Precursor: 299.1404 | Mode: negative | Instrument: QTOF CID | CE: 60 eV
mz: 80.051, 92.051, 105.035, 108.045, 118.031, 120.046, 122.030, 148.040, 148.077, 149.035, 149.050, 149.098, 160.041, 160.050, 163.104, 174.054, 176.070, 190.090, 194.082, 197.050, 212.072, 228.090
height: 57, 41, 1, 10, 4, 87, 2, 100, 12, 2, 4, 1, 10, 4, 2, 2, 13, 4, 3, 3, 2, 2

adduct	[M-H]-
neutral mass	300.1474
precursor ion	C17H19N2O3-
fragments	148.040 C8H6NO2-, 120.046 C7H6NO-, 80.051 C5H6N-
formula	C17H20N2O3
rdbe	9
groups	amide; phenol; benzene ring; pyridine
smiles	O=C(Nc1cc(C(C)C)c(O)cc1C)c1ccn(C)c(=O)c1
